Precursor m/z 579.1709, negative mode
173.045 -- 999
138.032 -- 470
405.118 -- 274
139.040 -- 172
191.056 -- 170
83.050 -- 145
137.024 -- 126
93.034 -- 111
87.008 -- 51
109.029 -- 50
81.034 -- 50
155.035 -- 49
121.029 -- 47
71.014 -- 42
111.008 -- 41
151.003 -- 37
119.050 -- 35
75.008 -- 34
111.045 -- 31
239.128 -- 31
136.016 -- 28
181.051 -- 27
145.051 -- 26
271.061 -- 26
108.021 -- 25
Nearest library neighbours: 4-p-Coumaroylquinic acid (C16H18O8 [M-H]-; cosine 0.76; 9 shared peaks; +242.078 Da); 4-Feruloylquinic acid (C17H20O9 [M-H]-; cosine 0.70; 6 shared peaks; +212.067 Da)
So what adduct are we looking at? [M-H]-
From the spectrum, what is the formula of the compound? C27H32O14
The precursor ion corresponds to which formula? C27H31O14-
Assign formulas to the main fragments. 405.118 C20H21O9-; 173.045 C7H9O5-; 138.032 C7H6O3-
Chemical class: Organic oxygen compounds > Organooxygen compounds > Carbohydrates and carbohydrate conjugates
SMILES: O=C(OCC1OC(Oc2ccc(O)cc2COC(=O)C2(O)C(O)CCC(O)C2O)C(O)C(O)C1O)c1ccccc1
MS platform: Orbitrap ID-X
CE: stepped or merged NCE 15/20/60
